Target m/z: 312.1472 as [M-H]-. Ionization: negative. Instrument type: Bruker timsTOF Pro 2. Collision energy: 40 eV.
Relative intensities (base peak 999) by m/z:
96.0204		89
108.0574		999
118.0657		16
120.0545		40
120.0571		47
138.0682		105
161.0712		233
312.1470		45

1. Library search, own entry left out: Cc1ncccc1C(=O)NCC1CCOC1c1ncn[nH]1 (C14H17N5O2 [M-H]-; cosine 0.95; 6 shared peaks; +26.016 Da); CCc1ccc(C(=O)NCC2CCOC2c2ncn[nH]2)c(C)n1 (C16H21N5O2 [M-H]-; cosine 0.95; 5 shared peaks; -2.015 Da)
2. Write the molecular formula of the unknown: C16H19N5O2
3. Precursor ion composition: C16H18N5O2-
4. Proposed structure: C1(c2ncccc2C(=O)NCC2CCOC2c2ncn[nH]2)CC1
